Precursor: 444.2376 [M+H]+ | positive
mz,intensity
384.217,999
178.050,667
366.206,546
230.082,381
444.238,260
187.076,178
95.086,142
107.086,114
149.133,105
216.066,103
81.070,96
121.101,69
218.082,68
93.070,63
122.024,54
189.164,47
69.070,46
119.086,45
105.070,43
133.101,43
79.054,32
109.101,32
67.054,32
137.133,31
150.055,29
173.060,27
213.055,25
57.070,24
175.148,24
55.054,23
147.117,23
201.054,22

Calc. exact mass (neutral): 443.2308
Write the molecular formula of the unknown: C25H33NO6
Which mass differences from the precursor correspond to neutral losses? C2H4O2 (acetic acid) to 384.217
State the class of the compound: Isoindoles
Structure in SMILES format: CC1CCC2C(C)(C)C(OC(C)=O)C(O)CC2(C)C12Cc1c(O)cc3c(c1O2)CNC3=O
What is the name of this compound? Chartarlactam K
Name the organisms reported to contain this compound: Stachybotrys chartarum
Instrument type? Orbitrap ID-X
CE: NCE 15/20/60 merged
